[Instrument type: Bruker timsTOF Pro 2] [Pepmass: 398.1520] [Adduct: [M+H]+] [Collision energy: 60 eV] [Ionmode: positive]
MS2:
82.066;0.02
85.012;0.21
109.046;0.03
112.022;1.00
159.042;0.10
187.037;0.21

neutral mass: 397.1436
precursor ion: C19H23F3N3OS+
fragments: 187.037 C9H6F3O+, 159.042 C8H6F3+
formula: C19H22F3N3OS
rdbe: 9
groups: amide, secondary amine, benzene ring, pyrrolidine, thiazole, trifluoromethyl
smiles: Cc1ccc(C(=O)N(Cc2scnc2C)CC2CCNC2)cc1C(F)(F)F
name: 4-methyl-N-[(4-methyl-1,3-thiazol-5-yl)methyl]-N-[(pyrrolidin-3-yl)methyl]-3-(trifluoromethyl)benzamide
